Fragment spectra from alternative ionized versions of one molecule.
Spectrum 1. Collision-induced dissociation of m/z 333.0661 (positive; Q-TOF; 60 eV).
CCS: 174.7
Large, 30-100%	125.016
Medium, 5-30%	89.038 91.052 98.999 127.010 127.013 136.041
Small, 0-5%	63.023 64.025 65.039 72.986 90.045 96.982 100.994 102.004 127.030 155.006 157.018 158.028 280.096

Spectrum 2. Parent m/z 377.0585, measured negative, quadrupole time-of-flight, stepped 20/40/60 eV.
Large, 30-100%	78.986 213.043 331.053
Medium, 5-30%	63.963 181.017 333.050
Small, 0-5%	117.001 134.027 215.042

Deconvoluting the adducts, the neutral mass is 332.0588 from 333.0661 as [M+H]+, 332.0603 from 377.0585 as [M+HCOO]-.
Which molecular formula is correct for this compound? C13H17ClN2O4S
Assign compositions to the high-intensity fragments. from the [M+H]+ precursor, 136.041 C4H10NO2S+, 125.016 C7H6Cl+, 98.999 C5H4Cl+, 91.052 C7H7+, 89.038 C7H5+
Give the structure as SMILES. c1cc(OC)c(CNC(=O)NC2CCS(=O)(=O)C2)cc1Cl
